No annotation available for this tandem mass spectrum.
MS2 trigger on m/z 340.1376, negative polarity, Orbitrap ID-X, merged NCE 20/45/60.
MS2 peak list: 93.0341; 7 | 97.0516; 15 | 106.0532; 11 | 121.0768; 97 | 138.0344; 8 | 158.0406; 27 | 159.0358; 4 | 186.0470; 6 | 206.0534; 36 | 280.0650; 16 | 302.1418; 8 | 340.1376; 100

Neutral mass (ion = [M-H]-): 340.1376 + 1.0073 = 341.1449 Da.
At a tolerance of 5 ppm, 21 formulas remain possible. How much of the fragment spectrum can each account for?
C18H17F2N5 -1.0 ppm, 93%
C10H21F2N7O2S +1.0 ppm, 93%
C15H18F3N5O -4.3 ppm, 93%
Result: C18H17F2N5 (-1.0 ppm, RDBE 12). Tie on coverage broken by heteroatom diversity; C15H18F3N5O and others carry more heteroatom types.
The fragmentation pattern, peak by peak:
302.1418 C18H16N5-, loss of F2
206.0534 C10H6F2N3-, loss of C8H10N2
186.0470 C10H5FN3-, loss of C8H11FN2
121.0768 C7H9N2-, loss of C11H7F2N3
93.0341 C4H3N3-, loss of C14H13F2N2
Fragments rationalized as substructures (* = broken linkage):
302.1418 *c1cccc(*)c1-c1ccc(N2CCC(c3ncc[nH]3)CC2)nn1
206.0534 *N(*)c1ccc(-c2c(F)cccc2F)nn1
The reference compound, Fc1cccc(F)c1-c1ccc(N2CCC(c3ncc[nH]3)CC2)nn1, has the formula C18H17F2N5.
